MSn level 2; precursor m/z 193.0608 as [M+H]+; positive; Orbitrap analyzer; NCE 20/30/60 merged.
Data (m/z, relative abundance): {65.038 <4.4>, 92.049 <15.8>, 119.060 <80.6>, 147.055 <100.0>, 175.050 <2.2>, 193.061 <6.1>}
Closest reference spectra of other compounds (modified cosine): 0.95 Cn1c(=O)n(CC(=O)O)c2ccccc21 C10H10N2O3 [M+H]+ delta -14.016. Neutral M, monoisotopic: 192.0535. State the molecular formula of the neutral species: C9H8N2O3. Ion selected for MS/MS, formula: C9H9N2O3+. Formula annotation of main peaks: 147.055 C8H7N2O+, 119.060 C7H7N2+. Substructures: carboxylic acid, benzene ring, imidazole. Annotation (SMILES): O=C(O)Cn1c(=O)[nH]c2ccccc21.
